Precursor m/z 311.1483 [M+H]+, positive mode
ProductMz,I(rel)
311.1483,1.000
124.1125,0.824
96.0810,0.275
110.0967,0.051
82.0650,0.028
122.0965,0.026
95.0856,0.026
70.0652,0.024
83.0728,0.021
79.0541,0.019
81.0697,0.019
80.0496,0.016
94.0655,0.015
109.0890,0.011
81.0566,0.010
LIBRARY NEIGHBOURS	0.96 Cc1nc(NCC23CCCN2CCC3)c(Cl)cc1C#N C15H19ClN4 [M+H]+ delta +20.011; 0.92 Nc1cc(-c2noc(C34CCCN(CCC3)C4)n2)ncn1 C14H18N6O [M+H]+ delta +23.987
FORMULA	C15H17F3N4
FRAGMENTS	124.1125 C8H14N+; 110.0967 C7H12N+; 96.0810 C6H10N+
DIAGNOSTIC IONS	70.0652 = pyrrolinium (proline/pyrrolidine immonium)
SMILES	N#Cc1ccc(C(F)(F)F)nc1NCC12CCCN1CCC2
INSTRUMENT	Bruker timsTOF Pro 2
COLLISION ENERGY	stepped 20/40/60 eV
CCS	163.8
